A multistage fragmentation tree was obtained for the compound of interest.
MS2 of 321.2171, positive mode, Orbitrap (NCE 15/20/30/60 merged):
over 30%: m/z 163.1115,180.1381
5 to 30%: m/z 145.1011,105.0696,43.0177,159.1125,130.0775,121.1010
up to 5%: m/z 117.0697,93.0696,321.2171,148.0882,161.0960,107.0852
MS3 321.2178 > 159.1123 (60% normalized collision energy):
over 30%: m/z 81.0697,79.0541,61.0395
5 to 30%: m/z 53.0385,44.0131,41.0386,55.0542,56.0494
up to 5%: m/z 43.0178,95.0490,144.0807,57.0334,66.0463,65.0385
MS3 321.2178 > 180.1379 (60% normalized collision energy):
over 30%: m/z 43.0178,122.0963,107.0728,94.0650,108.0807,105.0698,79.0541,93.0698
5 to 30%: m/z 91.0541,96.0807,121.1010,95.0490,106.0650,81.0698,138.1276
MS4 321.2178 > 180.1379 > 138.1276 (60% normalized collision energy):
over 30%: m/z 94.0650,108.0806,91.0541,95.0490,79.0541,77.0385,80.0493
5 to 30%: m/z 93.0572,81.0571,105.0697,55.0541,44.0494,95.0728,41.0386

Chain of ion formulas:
C18H29N2O3+ -(C11H14O)-> C7H15N2O2+
C18H29N2O3+ -(C7H11NO2)-> C11H18NO+ -(C2H2O)-> C9H16N+
Give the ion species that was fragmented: [M+H]+
Suggest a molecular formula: C18H28N2O3
Deduced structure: Cc1cc2c(o1)CC(C)(C)CC2NC(=O)NC1CCC(O)CC1
